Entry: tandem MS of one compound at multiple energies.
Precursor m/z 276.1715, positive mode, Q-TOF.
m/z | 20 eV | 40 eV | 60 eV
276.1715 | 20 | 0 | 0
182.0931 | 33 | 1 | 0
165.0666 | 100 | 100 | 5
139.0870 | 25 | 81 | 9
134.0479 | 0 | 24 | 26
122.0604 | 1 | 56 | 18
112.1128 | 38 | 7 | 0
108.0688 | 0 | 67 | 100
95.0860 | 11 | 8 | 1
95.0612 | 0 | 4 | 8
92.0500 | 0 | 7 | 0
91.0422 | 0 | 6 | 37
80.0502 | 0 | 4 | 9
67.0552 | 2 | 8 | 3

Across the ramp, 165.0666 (C8H9N2O2+) is the base peak at the low end and 108.0688 (C6H8N2+) at the high end.
{"adduct": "[M+H]+", "fragments": "182.0931 C8H12N3O2+, 165.0666 C8H9N2O2+, 139.0870 C7H11N2O+, 134.0479 C7H6N2O+, 122.0604 C7H8NO+, 112.1128 C7H14N+, 108.0688 C6H8N2+, 95.0860 C7H11+", "formula": "C15H21N3O2", "smiles": "COCc1ccnc(NC(=O)NCC2(C3CC3)CC2)c1", "name": "3-({[1,1'-bi(cyclopropane)]-1-yl}methyl)-1-[4-(methoxymethyl)pyridin-2-yl]urea"}
